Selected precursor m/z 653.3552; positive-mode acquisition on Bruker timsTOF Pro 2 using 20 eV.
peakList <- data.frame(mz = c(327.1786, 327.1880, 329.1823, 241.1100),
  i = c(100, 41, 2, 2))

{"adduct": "[2M+H]+", "neutral_mass": "326.1743", "formula": "C18H22N4O2", "smiles": "O=C1CC(C(=O)Nc2ccc3[nH]c(C)nc3c2)CN1C1CCCC1"}
